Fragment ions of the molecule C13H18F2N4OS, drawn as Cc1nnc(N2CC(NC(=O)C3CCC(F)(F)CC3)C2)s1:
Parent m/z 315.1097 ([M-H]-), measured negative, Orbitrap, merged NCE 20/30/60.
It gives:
intense (>30%) | 315.1097 [C13H17F2N4OS-] 295.1032 [C13H16FN4OS-]
moderate (5-30%) | 275.0968 [C13H15N4OS-] 195.0338 [C7H7N4OS-] 169.0547 [C6H9N4S-] 99.0017 [C3H3N2S-] 67.0295 [C3H3N2-] 57.9751 41.9980 [CNO-]
faint (<5%) | 273.0807 168.0820 140.0280 [C5H6N3S-] 114.0124 [C3H4N3S-]
